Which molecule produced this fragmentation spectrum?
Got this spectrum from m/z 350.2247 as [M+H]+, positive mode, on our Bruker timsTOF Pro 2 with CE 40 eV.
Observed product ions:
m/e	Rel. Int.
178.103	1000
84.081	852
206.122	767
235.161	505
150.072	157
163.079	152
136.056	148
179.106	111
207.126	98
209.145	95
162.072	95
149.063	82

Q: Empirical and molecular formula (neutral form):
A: C19H28FN3O2
Q: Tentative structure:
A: C1CN(c2ccc(F)cc2C(C)NC(=O)C2CCCO2)CCN1CC
Q: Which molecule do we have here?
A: N-{1-[2-(4-ethylpiperazin-1-yl)-5-fluorophenyl]ethyl}oxolane-2-carboxamide
